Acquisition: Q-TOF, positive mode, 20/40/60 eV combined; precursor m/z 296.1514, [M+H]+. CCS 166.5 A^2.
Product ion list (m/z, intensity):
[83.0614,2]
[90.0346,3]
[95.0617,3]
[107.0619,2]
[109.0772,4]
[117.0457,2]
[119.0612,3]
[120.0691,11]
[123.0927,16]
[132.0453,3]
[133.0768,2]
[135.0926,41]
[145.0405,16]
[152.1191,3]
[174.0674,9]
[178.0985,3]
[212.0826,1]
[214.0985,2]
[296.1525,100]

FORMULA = C16H17N5O
GROUPS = aniline nitrogen, benzene ring, pyrrolidine, imidazole, pyrimidine
NAME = 2-[3-(1-methyl-1H-imidazol-2-yl)pyrrolidin-1-yl]-3,4-dihydroquinazolin-4-one
SMILES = Cn1ccnc1C1CCN(c2nc3ccccc3c(=O)[nH]2)C1
